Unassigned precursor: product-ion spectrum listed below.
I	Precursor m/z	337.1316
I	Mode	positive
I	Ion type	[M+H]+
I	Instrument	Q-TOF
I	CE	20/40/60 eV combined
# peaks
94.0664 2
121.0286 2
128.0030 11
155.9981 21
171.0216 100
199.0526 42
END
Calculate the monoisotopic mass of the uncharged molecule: 336.1241
Which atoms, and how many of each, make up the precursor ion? C17H22ClN2O3+
Give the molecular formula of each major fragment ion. 199.0526 C10H12ClO2+; 171.0216 C8H8ClO2+; 155.9981 C7H5ClO2+; 128.0030 C6H5ClO+
Propose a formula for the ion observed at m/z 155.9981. C7H5ClO2+
Which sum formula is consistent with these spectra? C17H21ClN2O3
Which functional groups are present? amide; methoxy; nitrile; benzene ring; aryl chloride
Proposed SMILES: CCOc1c(Cl)cc(CNC(=O)C2(C#N)CCCC2)cc1OC
